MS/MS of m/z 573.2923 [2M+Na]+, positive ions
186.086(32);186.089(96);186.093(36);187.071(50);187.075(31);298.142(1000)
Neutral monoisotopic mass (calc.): 275.1521. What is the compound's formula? C16H21NO3. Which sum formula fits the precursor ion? C32H42N2NaO6+. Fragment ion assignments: 298.142 C16H21NNaO3+; 186.089 C10H13NNaO+. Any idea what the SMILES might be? CC(Cc1ccccc1)C(=O)NC(C)(C(=O)O)C1CC1. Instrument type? Bruker timsTOF Pro 2. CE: 20/40/60 eV combined. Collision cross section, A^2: 227.1.
